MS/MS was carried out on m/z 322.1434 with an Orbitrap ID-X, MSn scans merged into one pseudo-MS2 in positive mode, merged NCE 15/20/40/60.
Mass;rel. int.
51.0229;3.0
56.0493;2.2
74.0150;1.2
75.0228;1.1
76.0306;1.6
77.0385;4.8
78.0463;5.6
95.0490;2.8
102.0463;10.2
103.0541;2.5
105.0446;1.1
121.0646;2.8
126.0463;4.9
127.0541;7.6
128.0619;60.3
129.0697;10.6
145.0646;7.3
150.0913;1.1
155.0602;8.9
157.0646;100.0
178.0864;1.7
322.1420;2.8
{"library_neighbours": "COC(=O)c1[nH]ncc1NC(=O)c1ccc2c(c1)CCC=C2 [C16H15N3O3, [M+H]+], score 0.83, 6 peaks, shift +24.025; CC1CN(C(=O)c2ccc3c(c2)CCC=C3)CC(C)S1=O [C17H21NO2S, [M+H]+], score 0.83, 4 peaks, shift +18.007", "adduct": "[M+H]+", "formula": "C20H19NO3", "smiles": "C(=O)(NCc1ccc(-c2ccoc2)cc1)C(C)Oc1ccccc1", "name": "N-(4-(furan-3-yl)benzyl)-2-phenoxypropanamide"}
